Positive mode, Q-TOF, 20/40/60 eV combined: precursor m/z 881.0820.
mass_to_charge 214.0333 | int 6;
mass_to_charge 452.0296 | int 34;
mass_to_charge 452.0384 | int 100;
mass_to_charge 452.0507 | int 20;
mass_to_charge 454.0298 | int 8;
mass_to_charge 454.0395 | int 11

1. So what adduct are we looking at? [2M+Na]+
2. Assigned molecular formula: C19H15N3O5S2
3. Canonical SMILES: COc1ccc(C(=O)O)cc1S(=O)(=O)Nc1ccc(-c2cn3ccsc3n2)cc1
4. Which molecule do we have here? 3-[(4-{imidazo[2,1-b][1,3]thiazol-6-yl}phenyl)sulfamoyl]-4-methoxybenzoic acid
